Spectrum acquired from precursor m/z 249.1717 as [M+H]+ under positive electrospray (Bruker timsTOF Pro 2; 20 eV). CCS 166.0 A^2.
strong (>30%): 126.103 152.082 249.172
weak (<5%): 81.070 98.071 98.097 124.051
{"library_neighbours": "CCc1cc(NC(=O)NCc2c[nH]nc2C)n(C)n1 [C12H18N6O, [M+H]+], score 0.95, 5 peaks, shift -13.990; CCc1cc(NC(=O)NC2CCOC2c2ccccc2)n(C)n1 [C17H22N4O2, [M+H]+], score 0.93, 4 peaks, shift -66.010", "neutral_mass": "248.1637", "formula": "C13H20N4O", "fragments": "152.082 C7H10N3O+; 126.103 C6H12N3+", "rdbe": "6", "groups": "urea; pyrazole", "smiles": "CCc1cc(NC(=O)NC2CC3CC3C2)n(C)n1"}
